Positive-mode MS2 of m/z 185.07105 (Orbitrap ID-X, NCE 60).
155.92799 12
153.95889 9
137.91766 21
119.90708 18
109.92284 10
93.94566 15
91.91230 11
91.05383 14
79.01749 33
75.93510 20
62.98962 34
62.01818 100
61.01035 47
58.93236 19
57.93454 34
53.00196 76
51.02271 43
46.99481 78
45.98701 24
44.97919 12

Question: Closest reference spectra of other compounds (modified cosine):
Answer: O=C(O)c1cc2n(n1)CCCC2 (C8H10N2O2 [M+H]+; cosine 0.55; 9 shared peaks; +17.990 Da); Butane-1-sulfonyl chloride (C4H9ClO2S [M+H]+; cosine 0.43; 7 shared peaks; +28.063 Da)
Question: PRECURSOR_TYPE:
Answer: [M+H-H2O]+
Question: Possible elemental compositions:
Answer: C11H10N2O2 (+0.5 ppm), C6H13F3N2S (-4.0 ppm), C6H11ClN6 (+4.8 ppm); 4 CHNOPSFCl formulas within 5 ppm
Question: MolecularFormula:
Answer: C11H10N2O2
Question: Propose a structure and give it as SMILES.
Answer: O=C(O)c1cc(Cc2ccccc2)[nH]n1
